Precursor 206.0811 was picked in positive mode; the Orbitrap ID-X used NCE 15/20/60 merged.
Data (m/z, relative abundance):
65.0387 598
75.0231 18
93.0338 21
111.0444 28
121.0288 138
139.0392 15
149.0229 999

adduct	[M+H]+
formula	C11H11NO3
fragments	121.0288 C7H5O2+
groups	carboxylic acid, amide, benzene ring
smiles	O=C(NC1CC1)c1cccc(C(=O)O)c1
